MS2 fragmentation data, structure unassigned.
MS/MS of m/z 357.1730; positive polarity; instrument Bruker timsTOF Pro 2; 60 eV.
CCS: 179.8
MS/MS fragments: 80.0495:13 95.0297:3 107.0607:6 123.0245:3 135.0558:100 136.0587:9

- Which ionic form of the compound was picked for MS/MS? [M+H]+
- Determine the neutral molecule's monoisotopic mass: 356.1649
- The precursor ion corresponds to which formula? C19H22FN4O2+
- Label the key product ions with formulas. 135.0558 C7H7N2O+, 107.0607 C6H7N2+, 80.0495 C5H6N+
- Looking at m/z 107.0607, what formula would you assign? C6H7N2+
- Precursor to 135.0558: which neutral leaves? C12H15FN2O
- Give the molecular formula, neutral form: C19H21FN4O2
- Unsaturation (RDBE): 11
- What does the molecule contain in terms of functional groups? amide; benzene ring; pyrazole; aryl fluoride
- Molecular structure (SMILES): N1(C(=O)c2cnn3c2CCC3)CCCN(C(=O)c2ccc(F)cc2)CC1
- What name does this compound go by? 1-(4-fluorobenzoyl)-4-{4H,5H,6H-pyrrolo[1,2-b]pyrazole-3-carbonyl}-1,4-diazepane
